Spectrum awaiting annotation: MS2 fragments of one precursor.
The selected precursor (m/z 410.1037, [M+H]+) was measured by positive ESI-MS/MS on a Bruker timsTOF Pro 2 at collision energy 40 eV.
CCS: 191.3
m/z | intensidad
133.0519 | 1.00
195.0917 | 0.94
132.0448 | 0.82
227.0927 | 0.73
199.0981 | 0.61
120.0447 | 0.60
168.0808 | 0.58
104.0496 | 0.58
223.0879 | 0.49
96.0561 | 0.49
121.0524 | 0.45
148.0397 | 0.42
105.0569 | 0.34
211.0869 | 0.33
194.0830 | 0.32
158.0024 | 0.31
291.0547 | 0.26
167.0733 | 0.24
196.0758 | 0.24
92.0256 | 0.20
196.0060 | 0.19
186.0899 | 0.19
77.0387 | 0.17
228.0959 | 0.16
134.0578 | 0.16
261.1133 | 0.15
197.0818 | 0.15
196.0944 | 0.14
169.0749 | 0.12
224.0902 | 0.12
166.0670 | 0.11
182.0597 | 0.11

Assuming [M+H]+, what neutral mass results? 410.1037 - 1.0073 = 409.0964 Da.
Formula: C18H15N7O3S, +1.7 ppm, RDBE 15 (one of 191 candidates at 10 ppm).
Fragments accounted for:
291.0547 C12H11N4O3S+, loss of C6H5N3
158.0024 C4H4N3O2S+, loss of C14H12N4O
132.0448 C8H6NO+, loss of C10H10N6O2S
120.0447 C7H6NO+, loss of C11H10N6O2S
105.0569 C7H7N+, loss of C11H9N6O3S
104.0496 C7H6N+, loss of C11H10N6O3S
96.0561 C4H6N3+, loss of C14H10N4O3S
Product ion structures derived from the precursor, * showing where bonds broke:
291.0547 *CC(=O)Nc1ccc(S(=O)(=O)Nc2ncccn2)cc1
158.0024 *S(=O)(=O)Nc1ncccn1
132.0448 *CC(=O)Nc1ccc(*)cc1
120.0447 *C(=O)Nc1ccc(*)cc1
Spectrum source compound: O=C(Cn1nnc2ccccc21)Nc1ccc(S(=O)(=O)Nc2ncccn2)cc1, C18H15N7O3S.
